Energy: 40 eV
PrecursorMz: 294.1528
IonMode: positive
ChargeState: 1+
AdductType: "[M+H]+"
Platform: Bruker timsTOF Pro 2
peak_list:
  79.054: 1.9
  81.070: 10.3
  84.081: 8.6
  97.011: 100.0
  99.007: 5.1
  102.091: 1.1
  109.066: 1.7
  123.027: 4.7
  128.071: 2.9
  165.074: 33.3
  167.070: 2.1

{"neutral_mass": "293.1449", "precursor_ion": "C16H24NO2S+", "fragments": "165.074 C10H13S+; 123.027 C7H7S+; 97.011 C5H5S+; 84.081 C5H10N+; 81.070 C6H9+", "diagnostic_ions": "84.081 = tetrahydropyridinium (piperidine type)", "formula": "C16H23NO2S", "rdbe": "6", "groups": "amide; alcohol; piperidine; thiophene", "smiles": "O=C(N1CCC(O)CC1)C1(c2cccs2)CCCCC1"}
